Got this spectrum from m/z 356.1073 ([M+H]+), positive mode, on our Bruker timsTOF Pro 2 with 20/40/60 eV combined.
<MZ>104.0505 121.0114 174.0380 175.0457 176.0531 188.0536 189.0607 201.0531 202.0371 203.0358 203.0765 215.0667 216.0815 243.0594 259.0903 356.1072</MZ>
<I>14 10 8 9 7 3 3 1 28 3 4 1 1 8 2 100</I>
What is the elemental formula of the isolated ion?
C18H18N3O3S+
Q: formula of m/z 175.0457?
C10H9NS+
Anyone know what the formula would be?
C18H17N3O3S
Compound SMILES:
C1CC1N(C(=O)c1sc(-c2ccccc2)nc1C)C1CC(=O)NC1=O
